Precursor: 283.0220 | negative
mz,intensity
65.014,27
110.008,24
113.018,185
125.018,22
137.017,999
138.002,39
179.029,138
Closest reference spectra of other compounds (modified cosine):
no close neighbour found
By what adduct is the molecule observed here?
[M-H]-
Composition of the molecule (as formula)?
C11H12N2O3S2
Fragment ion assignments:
179.029 C8H7N2OS-; 137.017 C6H5N2S-
Report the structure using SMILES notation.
Cc1csc2nc(CSC(C)C(=O)O)cc(=O)n12
Instrument:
Bruker timsTOF Pro 2
Energy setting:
40 eV
Collision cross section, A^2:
173.7
